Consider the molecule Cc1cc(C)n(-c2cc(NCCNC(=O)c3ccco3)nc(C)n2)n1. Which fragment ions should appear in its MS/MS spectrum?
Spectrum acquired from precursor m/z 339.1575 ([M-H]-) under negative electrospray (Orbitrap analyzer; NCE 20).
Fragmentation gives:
ABUNDANT (> 30 %) | 339.1564
LESS ABUNDANT (5–30 %) | 41.9980	202.1087	271.1304
